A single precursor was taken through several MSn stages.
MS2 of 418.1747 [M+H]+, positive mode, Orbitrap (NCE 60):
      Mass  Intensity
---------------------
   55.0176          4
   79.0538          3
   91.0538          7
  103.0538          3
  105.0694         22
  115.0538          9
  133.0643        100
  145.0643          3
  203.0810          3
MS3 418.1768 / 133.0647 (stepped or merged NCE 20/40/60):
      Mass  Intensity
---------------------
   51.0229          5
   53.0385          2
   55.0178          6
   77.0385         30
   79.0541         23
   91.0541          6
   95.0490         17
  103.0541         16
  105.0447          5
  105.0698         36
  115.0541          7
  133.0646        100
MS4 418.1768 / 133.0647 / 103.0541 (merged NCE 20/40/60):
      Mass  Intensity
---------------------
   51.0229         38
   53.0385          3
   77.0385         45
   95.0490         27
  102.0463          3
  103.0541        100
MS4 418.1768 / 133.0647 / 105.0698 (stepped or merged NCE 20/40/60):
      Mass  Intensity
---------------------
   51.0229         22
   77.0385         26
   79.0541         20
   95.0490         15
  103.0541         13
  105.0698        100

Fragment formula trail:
C24H24N3O4+, minus C15H15N3O3 gives C9H9O+, minus CH2O gives C8H7+
C24H24N3O4+, minus C15H15N3O3 gives C9H9O+, minus CO gives C8H9+
{"formula": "C24H23N3O4", "smiles": "c1(-c2ccc(=O)n(C3CN(C(=O)C4OCCc5ccccc54)C3)n2)ccccc1OC"}
